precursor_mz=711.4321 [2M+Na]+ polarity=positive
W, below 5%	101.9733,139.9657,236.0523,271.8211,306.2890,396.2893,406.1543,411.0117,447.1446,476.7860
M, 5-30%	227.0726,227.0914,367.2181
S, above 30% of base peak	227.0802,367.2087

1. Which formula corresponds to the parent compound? C19H28N4O2
2. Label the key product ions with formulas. 227.0914 C10H12N4NaO+; 227.0802 C11H12N2NaO2+
3. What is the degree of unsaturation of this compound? 8
4. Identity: N-[6-(cyclopentyloxy)pyridin-3-yl]-[1,3'-bipyrrolidine]-1'-carboxamide
5. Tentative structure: C1(N2CCCC2)CCN(C(=O)Nc2ccc(OC3CCCC3)nc2)C1
6. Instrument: Bruker timsTOF Pro 2
7. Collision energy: 40 eV
8. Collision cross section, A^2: 280.6
